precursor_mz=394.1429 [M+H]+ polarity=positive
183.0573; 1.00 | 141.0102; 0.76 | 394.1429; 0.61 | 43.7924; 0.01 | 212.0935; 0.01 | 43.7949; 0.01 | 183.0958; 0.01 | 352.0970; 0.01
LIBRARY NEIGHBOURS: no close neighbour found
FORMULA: C21H20ClN5O
FRAGMENTS: 183.0573 C10H12ClO+, 141.0102 C7H6ClO+
SMILES: CC(C)Oc1cc(Cl)ccc1CNc1cc(-c2ccccc2)nc2ncnn12
INSTRUMENT: Orbitrap ID-X
COLLISION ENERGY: 20% (normalized)
